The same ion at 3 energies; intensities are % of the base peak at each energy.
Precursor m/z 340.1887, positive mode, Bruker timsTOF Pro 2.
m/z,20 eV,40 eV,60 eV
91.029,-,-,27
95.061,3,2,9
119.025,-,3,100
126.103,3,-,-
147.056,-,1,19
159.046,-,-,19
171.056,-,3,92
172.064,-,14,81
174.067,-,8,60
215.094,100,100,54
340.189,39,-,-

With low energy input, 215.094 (C11H11N4O+) is the prominent product ion; with high energy input, 119.025 (C6H3N2O+) is.
Question: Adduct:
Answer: [M+H]+
Question: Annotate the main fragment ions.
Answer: 215.094 C11H11N4O+; 147.056 C8H7N2O+; 119.025 C6H3N2O+; 91.029 C5H3N2+
Question: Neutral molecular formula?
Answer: C17H21N7O
Question: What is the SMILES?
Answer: Cc1cc(C)nn1-c1ccc(NC(=O)N(C)Cc2cnn(C)c2)cn1
